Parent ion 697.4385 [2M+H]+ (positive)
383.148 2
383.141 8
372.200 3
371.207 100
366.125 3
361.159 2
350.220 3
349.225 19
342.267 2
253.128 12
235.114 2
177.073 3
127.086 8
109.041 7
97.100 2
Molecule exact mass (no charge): 348.2161. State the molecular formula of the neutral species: C18H28N4O3. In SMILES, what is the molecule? Cn1cc(C(=O)NC2CCN(C(=O)OCC3CCCCC3)CC2)cn1. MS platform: Bruker timsTOF Pro 2. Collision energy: 20/40/60 eV combined. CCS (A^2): 263.7.
